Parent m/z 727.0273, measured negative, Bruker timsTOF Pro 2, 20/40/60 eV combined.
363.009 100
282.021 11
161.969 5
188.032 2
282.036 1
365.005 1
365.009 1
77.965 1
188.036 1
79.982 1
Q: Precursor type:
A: [2M-H]-
Q: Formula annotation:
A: C13H11F3N2O3S2
Q: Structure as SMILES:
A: c1(S(N)(=O)=O)ccc(CNC(=O)c2cccc(C(F)(F)F)c2)s1
Q: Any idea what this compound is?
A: N-[(5-sulfamoylthiophen-2-yl)methyl]-3-(trifluoromethyl)benzamide
